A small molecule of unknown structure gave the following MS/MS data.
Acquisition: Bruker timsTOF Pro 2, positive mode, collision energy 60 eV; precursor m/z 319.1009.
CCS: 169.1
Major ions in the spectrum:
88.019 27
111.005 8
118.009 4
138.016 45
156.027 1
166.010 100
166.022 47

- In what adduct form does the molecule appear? [M+H]+
- Neutral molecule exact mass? 318.0928
- Looking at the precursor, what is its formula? C15H13F2N4O2+
- Note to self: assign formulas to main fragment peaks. 166.010 C8H2F2NO+; 138.016 C7H2F2N+; 118.009 C7HFN+; 111.005 C6HF2+
- Propose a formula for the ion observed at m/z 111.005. C6HF2+
- To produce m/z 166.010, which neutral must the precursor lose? C7H11N3O
- Elemental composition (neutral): C15H12F2N4O2
- Equivalents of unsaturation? 11
- Key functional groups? amide, nitrile, benzene ring, pyrrolidine, aryl fluoride
- Can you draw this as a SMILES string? Cc1noc(C2CCN(C(=O)c3c(F)cc(C#N)cc3F)C2)n1
